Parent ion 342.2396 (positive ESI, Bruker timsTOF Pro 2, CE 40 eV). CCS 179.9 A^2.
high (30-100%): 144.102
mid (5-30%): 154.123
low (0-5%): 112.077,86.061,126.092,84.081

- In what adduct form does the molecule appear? [M+H]+
- Formula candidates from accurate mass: C17H31N3O4 (+2.5 ppm), C17H31F4NO (-5.4 ppm), C10H28FN9O3 (+7.1 ppm), C16H34F2NO2P (+8.2 ppm); 19 CHNOPSFCl formulas within 10 ppm
- Assigned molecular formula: C17H31N3O4
- What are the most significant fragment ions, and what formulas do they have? 154.123 C9H16NO+, 144.102 C7H14NO2+, 112.077 C6H10NO+
- To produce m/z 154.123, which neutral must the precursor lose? C8H16N2O3
- Tentative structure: COC1CC(CO)N(CC(=O)NCCCN2CCCCCC2=O)C1
